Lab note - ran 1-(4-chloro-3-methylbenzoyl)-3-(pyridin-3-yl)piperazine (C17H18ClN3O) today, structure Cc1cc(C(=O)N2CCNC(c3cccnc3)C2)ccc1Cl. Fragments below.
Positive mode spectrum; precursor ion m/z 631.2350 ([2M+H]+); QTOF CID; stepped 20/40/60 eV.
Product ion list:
#mz;intensity;Annotation
153.011;211;C8H6ClO+
196.053;39;C10H11ClNO+
299.095;36;C17H16ClN2O+
316.122;999;C17H19ClN3O+
